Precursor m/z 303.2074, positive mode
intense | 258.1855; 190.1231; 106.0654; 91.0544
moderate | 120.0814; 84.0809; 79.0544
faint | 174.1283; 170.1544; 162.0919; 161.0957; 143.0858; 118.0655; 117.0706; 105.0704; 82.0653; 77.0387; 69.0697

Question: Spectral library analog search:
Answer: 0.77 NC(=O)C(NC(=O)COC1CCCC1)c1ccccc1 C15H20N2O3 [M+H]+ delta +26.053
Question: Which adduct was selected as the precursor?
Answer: [M+H]+
Question: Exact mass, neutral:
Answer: 302.1994
Question: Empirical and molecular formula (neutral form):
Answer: C18H26N2O2
Question: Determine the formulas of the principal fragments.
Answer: 258.1855 C17H24NO+, 190.1231 C12H16NO+, 120.0814 C8H10N+, 106.0654 C7H8N+, 91.0544 C7H7+, 84.0809 C5H10N+, 82.0653 C5H8N+, 79.0544 C6H7+
Question: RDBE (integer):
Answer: 7
Question: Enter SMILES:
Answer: NC(C(=O)N1CCC(OC2CCCC2)CC1)c1ccccc1
Question: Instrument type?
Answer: Bruker timsTOF Pro 2
Question: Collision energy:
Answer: 40 eV
Question: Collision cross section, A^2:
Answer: 178.0
